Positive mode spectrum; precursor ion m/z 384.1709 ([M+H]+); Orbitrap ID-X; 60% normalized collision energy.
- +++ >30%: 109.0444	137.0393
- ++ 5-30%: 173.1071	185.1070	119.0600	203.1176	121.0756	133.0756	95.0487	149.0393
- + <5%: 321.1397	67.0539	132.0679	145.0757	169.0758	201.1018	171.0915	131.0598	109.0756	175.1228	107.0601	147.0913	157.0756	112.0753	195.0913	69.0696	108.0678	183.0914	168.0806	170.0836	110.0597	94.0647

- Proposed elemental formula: C21H22FN3O3
- Inferred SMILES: NC(=O)C1CCN(c2ccccc2NC(=O)C2Cc3cc(F)ccc3O2)CC1
